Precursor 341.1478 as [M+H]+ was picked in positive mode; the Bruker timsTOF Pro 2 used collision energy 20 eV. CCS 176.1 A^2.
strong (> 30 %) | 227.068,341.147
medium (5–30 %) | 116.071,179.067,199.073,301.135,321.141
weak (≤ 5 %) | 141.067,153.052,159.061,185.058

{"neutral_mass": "340.1399", "candidate_formulas": "C17H19F3N2O2 (+1.9 ppm), C7H20F4N8OS (-3.4 ppm), C10H16F4N8O (+6.5 ppm); 62 CHNOPSFCl formulas within 10 ppm", "formula": "C17H19F3N2O2", "neutral_losses": "FH (hydrogen fluoride) to 321.141", "smiles": "c1(CC2(C(=O)N3CC(C(=O)NC)C3)CC2)ccc(C(F)(F)F)cc1"}
